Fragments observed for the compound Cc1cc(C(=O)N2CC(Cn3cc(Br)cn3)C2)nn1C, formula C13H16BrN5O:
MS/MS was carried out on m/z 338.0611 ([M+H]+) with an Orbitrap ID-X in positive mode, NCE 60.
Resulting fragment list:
strong (>30%): 123.055 [C6H7N2O+] 141.066
medium (5-30%): 122.071 [C6H8N3+] 146.955 [C3H4BrN2+] 158.955 [C4H4BrN2+] 216.997
weak (<5%): 41.039 [C3H5+] 43.054 [C3H7+] 71.049 119.060 [C7H7N2+] 192.113 [C10H14N3O+] 198.986 [C7H8BrN2+]
